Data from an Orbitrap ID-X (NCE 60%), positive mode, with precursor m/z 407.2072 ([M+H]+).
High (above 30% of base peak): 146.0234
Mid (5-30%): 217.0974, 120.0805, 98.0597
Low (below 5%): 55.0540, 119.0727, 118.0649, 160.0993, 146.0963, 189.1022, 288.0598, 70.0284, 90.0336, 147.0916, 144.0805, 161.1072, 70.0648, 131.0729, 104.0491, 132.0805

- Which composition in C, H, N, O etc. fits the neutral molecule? C23H26N4O3
- Please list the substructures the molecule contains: amide; aniline nitrogen; benzene ring; piperazine; pyrrolidine
- Compound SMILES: O=C(Nc1ccc(C(=O)N2CCCC2)cc1)C(=O)N1CCN(c2ccccc2)CC1
